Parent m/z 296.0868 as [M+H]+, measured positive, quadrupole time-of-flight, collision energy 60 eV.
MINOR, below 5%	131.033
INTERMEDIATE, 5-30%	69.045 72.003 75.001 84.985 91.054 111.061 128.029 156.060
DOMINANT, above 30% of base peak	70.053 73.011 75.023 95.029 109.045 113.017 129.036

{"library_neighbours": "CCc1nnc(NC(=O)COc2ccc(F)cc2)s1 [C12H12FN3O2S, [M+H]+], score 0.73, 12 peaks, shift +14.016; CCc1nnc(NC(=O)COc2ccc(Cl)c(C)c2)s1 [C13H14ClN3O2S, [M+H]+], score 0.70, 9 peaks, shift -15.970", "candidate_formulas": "C21H10FN (-0.7 ppm), C13H14FN3O2S (+1.5 ppm), C11H19FNO3PS (-4.1 ppm), C10H12F3N3O4 (+5.2 ppm), C13H17N3OS2 (-6.0 ppm); 42 CHNOPSFCl formulas within 10 ppm", "formula": "C13H14FN3O2S", "precursor_ion": "C13H15FN3O2S+", "diagnostic_ions": "109.045 = fluorobenzyl", "groups": "amide; benzene ring; aryl fluoride", "name": "N-(5-ethyl-1,3,4-thiadiazol-2-yl)-2-(4-fluorophenoxy)propanamide", "smiles": "n1nc(CC)sc1NC(=O)C(C)Oc1ccc(F)cc1"}
